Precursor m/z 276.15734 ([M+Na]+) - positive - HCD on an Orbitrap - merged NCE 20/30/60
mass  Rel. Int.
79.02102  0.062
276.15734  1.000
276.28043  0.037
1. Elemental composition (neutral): C14H23NO3
